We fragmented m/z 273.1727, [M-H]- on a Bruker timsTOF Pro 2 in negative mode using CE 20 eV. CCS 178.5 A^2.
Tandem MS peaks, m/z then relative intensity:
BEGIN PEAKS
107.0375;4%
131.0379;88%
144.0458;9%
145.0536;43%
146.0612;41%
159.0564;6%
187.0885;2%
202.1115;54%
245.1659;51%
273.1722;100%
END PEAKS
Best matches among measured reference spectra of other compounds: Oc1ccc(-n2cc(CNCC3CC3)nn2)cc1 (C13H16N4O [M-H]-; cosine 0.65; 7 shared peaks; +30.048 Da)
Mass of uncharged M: 274.1794
State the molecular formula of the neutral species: C15H22N4O
Write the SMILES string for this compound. CC(C)N(Cc1cn(-c2ccc(O)cc2)nn1)C(C)C
